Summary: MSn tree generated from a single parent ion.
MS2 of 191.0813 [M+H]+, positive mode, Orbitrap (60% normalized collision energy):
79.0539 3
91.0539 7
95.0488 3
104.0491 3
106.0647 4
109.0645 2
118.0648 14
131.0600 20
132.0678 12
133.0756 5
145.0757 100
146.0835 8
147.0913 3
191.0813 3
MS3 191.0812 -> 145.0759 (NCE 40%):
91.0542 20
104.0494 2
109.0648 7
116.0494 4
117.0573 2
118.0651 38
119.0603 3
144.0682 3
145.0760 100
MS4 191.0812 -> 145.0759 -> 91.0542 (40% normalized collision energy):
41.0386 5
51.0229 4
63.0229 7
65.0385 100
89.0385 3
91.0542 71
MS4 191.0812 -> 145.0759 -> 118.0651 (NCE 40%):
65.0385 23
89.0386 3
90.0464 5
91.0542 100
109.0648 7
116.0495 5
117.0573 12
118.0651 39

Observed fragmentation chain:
C10H11N2O2+ -(CH2O2)-> C9H9N2+ -(C2H2N2)-> C7H7+
C10H11N2O2+ -(CH2O2)-> C9H9N2+ -(CHN)-> C8H8N+
1. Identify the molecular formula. C10H10N2O2
2. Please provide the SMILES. Cc1ccc2ncn(CC(=O)O)c2c1
3. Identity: 2-(6-methyl-1H-1,3-benzodiazol-1-yl)acetic acid
